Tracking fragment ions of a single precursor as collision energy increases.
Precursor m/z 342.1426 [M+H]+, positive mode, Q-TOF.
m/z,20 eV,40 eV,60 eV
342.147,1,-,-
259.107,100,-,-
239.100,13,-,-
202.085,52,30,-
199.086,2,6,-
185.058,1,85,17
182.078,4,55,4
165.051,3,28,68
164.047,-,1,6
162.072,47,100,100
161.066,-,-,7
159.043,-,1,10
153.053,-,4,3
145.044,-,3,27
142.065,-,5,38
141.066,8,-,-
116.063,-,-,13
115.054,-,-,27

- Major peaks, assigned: 259.107 C12H14F3N2O+; 202.085 C12H12NO2+; 185.058 C10H8F3+; 182.078 C10H10F2N+; 165.051 C10H7F2+; 145.044 C10H6F+; 142.065 C10H8N+; 115.054 C9H7+
- Formula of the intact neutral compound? C16H18F3N3O2
- Structure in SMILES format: C(F)(F)(F)c1ccccc1C1CC1NC(=O)CNC(=O)NC1CC1
